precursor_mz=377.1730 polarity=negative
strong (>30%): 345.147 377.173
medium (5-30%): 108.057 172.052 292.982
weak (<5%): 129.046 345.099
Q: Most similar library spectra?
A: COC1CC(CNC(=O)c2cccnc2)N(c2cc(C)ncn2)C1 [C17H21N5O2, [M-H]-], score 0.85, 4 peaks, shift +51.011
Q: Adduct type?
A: [M-H]-
Q: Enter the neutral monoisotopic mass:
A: 378.1804
Q: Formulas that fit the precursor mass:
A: C20H22N6O2 (-0.4 ppm), C12H24ClFN10O (-1.1 ppm), C12H26N8O4S (+1.3 ppm), C25H27FS (-3.9 ppm), C18H27N4O3P (-4.8 ppm); 41 CHNOPSFCl formulas within 5 ppm
Q: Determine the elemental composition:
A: C20H22N6O2
Q: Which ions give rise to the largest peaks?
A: 345.147 C19H17N6O-; 172.052 C9H6N3O-; 108.057 C5H6N3-
Q: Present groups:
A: amide, methoxy, pyridine, pyrrolidine, pyrimidine
Q: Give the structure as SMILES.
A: COC1CC(CNC(=O)c2cnc3cnccc3c2)N(c2cc(C)ncn2)C1
Q: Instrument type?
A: Orbitrap ID-X
Q: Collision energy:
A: NCE 20
